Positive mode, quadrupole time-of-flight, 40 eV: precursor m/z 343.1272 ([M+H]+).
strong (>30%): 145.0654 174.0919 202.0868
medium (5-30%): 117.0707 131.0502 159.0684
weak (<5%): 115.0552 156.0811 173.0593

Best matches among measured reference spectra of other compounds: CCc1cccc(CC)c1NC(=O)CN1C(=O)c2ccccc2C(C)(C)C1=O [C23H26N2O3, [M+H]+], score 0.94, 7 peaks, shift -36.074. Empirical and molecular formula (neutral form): C16H17F3N2O3. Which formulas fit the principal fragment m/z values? 202.0868 C12H12NO2+; 159.0684 C10H9NO+. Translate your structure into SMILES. CN(CC(F)(F)F)C(=O)CN1C(=O)c2ccccc2C(C)(C)C1=O.
